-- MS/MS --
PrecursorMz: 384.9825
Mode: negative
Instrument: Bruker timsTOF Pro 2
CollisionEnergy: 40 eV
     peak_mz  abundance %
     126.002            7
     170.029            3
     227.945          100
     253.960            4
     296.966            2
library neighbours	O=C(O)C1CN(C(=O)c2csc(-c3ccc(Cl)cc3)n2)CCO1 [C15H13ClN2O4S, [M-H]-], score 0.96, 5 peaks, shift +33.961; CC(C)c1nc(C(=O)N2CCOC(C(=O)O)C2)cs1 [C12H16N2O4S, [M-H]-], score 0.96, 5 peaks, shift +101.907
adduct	[M-H]-
formula	C15H12Cl2N2O4S
precursor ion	C15H11Cl2N2O4S-
fragments	227.945 C9H4Cl2NS-
smiles	O=C(O)C1CN(C(=O)c2csc(-c3ccc(Cl)c(Cl)c3)n2)CCO1
name	4-[2-(3,4-dichlorophenyl)-1,3-thiazole-4-carbonyl]morpholine-2-carboxylic acid
